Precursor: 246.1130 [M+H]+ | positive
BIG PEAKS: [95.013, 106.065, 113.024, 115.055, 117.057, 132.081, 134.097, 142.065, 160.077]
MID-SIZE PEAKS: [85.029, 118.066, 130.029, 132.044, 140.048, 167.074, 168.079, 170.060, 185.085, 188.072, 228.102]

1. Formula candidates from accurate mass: C7H15N7OS (-0.6 ppm), C14H15NO3 (+2.2 ppm), C9H16ClN5O (+5.7 ppm), C8H16N5O2P (+6.4 ppm), C9H15F4NO2 (+7.5 ppm); 12 CHNOPSFCl formulas within 10 ppm
2. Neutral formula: C14H15NO3
3. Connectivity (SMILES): CC1CN(C(=O)C2(C(=O)O)CC2)c2ccccc21
4. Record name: 1-(3-methyl-2,3-dihydro-1H-indole-1-carbonyl)cyclopropane-1-carboxylic acid
5. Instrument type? Bruker timsTOF Pro 2
6. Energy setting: 40 eV
7. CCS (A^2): 152.4
